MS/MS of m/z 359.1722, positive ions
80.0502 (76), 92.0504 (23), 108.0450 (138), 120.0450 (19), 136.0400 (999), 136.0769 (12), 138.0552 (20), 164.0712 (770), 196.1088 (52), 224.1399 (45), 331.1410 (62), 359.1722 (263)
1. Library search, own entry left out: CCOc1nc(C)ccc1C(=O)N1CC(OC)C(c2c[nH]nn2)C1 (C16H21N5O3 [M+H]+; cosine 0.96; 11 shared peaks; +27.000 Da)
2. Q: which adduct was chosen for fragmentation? [M+H]+
3. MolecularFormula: C18H22N4O4
4. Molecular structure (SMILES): CCOc1nc(C)ccc1C(=O)N1CC2COCC2(c2nnc(C)o2)C1
5. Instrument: Bruker timsTOF Pro 2
6. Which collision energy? 20/40/60 eV combined
7. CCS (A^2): 185.8
